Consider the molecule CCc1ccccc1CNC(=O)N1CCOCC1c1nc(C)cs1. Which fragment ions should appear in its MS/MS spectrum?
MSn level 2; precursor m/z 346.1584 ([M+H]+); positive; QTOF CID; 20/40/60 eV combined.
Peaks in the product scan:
**high, > 30 %** 100.022 [C4H6NS+] / 185.075 [C8H13N2OS+]
**mid, 5–30 %** 86.060 [C4H8NO+] / 119.086 [C9H11+] / 142.032 [C6H8NOS+]
**low, ≤ 5 %** 73.011 / 91.054 [C7H7+] / 117.070 [C9H9+] / 187.071 / 211.054 [C9H11N2O2S+]
Collision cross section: 180.4
